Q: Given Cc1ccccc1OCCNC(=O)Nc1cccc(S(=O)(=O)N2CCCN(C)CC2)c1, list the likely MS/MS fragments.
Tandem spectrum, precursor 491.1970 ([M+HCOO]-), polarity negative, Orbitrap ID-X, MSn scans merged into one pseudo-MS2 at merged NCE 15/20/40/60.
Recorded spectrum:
strong (>30%): 107.050 337.134 445.192
medium (5-30%): 41.998 155.004 177.070 268.112 293.108
weak (<5%): 63.962 91.043 106.042
